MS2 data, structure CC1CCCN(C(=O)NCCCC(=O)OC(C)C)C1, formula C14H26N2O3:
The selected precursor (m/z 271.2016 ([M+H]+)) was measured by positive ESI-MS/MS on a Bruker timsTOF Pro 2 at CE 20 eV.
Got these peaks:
(83.0862,4), (86.0606,6), (100.1126,17), (112.0398,7), (126.0919,100), (130.0503,8), (229.1549,11), (271.2018,11)
